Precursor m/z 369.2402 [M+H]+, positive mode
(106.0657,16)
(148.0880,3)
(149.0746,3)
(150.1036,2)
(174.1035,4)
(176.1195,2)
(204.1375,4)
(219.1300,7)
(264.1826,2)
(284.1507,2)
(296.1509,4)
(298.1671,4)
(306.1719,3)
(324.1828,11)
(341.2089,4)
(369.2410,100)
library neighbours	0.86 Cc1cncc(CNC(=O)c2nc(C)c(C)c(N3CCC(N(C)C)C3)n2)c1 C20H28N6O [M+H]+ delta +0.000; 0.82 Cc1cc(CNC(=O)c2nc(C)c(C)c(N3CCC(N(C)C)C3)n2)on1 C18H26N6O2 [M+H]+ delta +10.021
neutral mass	368.2325
formula	C20H28N6O
groups	amide, tertiary amine, pyridine, pyrrolidine, pyrimidine
smiles	Cc1ccncc1CNC(=O)c1nc(C)c(C)c(N2CCC(N(C)C)C2)n1
instrument	Bruker timsTOF Pro 2
collision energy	stepped 20/40/60 eV
ccs	193.8
